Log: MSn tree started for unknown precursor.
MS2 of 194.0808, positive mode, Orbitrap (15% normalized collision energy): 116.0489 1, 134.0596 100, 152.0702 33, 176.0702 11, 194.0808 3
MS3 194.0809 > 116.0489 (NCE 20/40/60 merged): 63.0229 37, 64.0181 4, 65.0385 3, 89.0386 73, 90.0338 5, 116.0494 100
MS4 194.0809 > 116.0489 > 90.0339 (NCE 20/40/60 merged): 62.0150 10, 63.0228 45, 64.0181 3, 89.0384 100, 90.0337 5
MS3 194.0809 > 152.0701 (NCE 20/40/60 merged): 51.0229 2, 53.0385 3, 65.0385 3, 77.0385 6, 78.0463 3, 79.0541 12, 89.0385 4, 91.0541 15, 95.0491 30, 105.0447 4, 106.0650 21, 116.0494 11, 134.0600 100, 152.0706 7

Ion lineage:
C10H12NO3+ -(C2H6O3)-> C8H6N+ -(C2H2)-> C6H4N+
C10H12NO3+ -(C2H2O)-> C8H10NO2+
ADDUCT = [M+H]+
FORMULA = C10H11NO3
SMILES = c1(N(C)C(C)=O)ccccc1C(=O)O
